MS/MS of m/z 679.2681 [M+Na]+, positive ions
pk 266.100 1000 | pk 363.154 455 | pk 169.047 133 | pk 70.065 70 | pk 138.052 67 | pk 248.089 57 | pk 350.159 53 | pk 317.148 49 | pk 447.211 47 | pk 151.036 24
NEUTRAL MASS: 656.2793
FORMULA: C30H44N2O14
FRAGMENTS: 363.154 C16H24N2NaO6+, 350.159 C18H24NO6+, 317.148 C15H22N2NaO4+, 266.100 C11H17NNaO5+, 248.089 C11H15NNaO4+, 169.047 C6H10NaO4+, 138.052 C5H9NNaO2+, 70.065 C4H8N+
GROUPS: ester; amide; pyrrolidine
SMILES: O=C(OCOC(=O)C1CCCN1C(=O)CCCCC(=O)N1CCCC1C(=O)OCOC(=O)OC1CCOCC1)OC1CCOCC1
NAME: amyloid P-IN-1
INSTRUMENT: Orbitrap ID-X, MSn scans merged into one pseudo-MS2
COLLISION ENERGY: NCE 20/40/45/60 merged
